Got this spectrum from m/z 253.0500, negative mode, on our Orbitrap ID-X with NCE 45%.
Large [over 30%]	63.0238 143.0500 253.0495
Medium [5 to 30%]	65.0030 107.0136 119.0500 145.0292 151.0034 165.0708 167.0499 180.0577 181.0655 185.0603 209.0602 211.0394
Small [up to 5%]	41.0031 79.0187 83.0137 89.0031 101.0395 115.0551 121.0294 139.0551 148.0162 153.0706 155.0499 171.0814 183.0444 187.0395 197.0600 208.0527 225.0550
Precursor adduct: [M-H]-
Monoisotopic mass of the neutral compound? 254.0579
Proposed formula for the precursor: C15H9O4-
Fragment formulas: 209.0602 C14H9O2-; 151.0034 C7H3O4-; 145.0292 C9H5O2-; 119.0500 C8H7O-
What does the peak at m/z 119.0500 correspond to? C8H7O-
Q: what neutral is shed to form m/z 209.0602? CO2
List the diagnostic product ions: 151.0034 = flavonoid A-ring RDA ion (1,3A-)
Which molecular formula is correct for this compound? C15H10O4
Total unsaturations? 11
Likely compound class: Flavones
What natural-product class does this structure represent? Shikimates and Phenylpropanoids > Flavonoids
Functional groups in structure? phenol, benzene ring
Structure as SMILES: O=c1cc(-c2ccccc2)oc2cc(O)cc(O)c12
What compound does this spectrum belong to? chrysin
Organisms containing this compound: Scutellaria baicalensis, Scutellaria lateriflora, Vicia faba, among others
